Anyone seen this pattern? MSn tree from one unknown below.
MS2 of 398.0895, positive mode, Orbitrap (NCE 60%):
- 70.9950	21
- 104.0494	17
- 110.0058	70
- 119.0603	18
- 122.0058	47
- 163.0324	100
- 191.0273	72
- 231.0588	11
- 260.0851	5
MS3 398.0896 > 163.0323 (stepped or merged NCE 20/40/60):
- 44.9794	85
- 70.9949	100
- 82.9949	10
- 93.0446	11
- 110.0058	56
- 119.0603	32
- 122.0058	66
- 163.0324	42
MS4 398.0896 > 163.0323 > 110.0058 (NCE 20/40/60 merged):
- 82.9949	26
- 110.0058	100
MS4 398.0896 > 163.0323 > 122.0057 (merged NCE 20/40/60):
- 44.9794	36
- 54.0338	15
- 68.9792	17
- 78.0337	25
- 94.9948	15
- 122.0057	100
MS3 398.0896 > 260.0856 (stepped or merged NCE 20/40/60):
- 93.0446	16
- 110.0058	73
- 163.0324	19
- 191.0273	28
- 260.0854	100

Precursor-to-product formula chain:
C16H15F3N5O2S+ -(C8H8F3N3O2)-> C8H7N2S+ -(C3H3N)-> C5H4NS+
C16H15F3N5O2S+ -(C8H8F3N3O2)-> C8H7N2S+ -(C2H3N)-> C6H4NS+
C16H15F3N5O2S+ -(C3HF3N2O)-> C13H14N3OS+
1. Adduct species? [M+H]+
2. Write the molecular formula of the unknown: C16H14F3N5O2S
3. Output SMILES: Cc1nc(-n2cccc2)sc1C(=O)N1CCC(c2noc(C(F)(F)F)n2)C1
